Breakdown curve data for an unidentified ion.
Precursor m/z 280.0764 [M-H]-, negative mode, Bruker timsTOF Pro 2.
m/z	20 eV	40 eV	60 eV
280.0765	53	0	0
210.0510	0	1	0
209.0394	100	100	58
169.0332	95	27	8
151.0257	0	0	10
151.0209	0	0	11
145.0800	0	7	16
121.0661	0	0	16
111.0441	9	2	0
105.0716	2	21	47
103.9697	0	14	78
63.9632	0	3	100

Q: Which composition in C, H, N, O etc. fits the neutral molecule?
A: C12H15N3O3S
Q: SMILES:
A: CCc1nnc(NS(=O)(=O)c2ccc(C)cc2C)o1
